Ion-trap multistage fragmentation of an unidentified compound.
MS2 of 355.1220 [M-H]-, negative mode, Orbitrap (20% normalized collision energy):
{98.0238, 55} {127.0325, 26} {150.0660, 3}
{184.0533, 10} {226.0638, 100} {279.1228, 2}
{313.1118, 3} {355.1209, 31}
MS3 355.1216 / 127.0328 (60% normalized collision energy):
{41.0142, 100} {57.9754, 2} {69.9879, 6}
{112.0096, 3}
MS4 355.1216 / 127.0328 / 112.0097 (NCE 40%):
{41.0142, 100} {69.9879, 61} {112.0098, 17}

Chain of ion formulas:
C18H19N4O2S-, minus C13H12N2O2 gives C5H7N2S-, minus CH3 gives C4H4N2S-
formula: C18H20N4O2S
smiles: c1[nH]c2ccccc2c1CC(NC(C)=O)C(=O)Nc1nc(C)c(C)s1
